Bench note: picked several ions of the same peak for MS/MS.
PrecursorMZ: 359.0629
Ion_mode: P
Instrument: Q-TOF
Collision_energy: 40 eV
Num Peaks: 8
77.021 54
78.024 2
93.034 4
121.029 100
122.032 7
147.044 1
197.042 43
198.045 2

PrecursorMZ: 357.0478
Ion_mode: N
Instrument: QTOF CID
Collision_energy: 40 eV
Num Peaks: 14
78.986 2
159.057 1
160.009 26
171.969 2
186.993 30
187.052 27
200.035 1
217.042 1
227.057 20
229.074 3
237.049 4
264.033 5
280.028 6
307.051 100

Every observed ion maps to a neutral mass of 358.0556 from 359.0629 as [M+H]+, 358.0551 from 357.0478 as [M-H]-.
{"formula": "C13H12F2N4O4S", "fragments": "from the [M-H]- precursor, 307.051 C12H11N4O4S-; 229.074 C11H9N4O2-; 227.057 C11H7N4O2-; 186.993 C4H3N4O3S-", "smiles": "CS(=O)(=O)c1nnc(NC(=O)c2ccc(OC3CC3(F)F)cc2)[nH]1", "name": "4-(2,2-difluorocyclopropoxy)-N-(5-methanesulfonyl-4H-1,2,4-triazol-3-yl)benzamide"}
